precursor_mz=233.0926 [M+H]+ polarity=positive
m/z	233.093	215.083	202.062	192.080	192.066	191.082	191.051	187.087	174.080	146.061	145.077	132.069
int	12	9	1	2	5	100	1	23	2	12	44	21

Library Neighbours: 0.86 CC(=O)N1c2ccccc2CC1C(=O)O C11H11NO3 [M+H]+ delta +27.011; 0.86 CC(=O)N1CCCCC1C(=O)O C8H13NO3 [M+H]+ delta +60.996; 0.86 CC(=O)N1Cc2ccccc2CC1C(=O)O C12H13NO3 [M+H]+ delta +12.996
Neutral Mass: 232.0848
Formula: C12H12N2O3
Precursor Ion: C12H13N2O3+
Smiles: O=C(O)Cn1ccc2c(NC(C)=O)cccc21
Instrument: Orbitrap ID-X
Collision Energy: NCE 30%
